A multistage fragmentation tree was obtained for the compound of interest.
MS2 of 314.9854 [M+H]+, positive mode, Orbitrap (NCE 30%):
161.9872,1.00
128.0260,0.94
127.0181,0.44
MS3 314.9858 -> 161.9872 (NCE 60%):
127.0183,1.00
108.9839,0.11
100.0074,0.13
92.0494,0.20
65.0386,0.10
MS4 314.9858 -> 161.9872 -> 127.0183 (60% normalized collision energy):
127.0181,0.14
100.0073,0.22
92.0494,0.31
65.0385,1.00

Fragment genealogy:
C13H10Cl3N2O+ -(C7H4ClNO)-> C6H6Cl2N+ -(Cl)-> C6H6ClN+
1. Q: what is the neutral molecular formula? C13H9Cl3N2O
2. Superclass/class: Benzenoids > Benzene and substituted derivatives > Halobenzenes
3. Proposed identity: Triclocarban
4. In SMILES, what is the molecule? O=C(Nc1ccc(Cl)cc1)Nc1ccc(Cl)c(Cl)c1
